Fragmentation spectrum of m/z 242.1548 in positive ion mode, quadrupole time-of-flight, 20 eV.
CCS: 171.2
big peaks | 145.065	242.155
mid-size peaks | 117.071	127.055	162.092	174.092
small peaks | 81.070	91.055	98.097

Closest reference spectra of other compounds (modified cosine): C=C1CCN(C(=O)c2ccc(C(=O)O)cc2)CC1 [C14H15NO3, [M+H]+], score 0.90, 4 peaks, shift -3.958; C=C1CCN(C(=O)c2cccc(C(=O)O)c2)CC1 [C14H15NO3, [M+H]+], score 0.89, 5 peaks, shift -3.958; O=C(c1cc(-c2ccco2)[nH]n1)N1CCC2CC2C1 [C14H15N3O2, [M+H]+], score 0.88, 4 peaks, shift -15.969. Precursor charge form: [M+H-CH3OH]+. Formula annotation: C17H23NO2. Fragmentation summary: 174.092 C11H12NO+, 162.092 C10H12NO+, 145.065 C10H9O+. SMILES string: COC1(CCNC(=O)C2CC2c2ccccc2)CCC1.
